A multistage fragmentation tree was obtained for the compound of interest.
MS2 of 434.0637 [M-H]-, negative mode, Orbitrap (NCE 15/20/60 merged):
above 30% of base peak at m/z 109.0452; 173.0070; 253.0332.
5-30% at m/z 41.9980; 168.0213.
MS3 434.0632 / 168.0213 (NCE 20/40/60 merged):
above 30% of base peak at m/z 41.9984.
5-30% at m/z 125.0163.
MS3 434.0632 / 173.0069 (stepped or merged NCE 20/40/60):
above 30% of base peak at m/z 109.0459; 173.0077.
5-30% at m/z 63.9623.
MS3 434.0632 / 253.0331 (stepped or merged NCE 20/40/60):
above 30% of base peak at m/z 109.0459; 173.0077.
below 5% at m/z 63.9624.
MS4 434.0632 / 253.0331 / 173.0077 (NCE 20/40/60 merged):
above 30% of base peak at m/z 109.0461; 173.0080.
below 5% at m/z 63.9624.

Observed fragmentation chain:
C21H18ClFNO4S-, minus C13H11FO3S gives C8H7ClNO-
- Which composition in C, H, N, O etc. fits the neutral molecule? C21H19ClFNO4S
- Predicted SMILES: Cc1cc(S(=O)(=O)C(CNC(=O)Cc2ccc(Cl)cc2)c2ccco2)ccc1F
- Name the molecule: 2-(4-chlorophenyl)-N-[2-(4-fluoro-3-methylbenzenesulfonyl)-2-(furan-2-yl)ethyl]acetamide
